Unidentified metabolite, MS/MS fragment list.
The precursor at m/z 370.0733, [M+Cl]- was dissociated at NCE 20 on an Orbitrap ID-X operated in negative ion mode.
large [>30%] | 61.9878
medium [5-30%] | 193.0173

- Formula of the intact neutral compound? C16H18ClN3O3
- 2D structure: O=C(Nc1cc(-c2cccc(Cl)c2)on1)NC1CCC(O)CC1
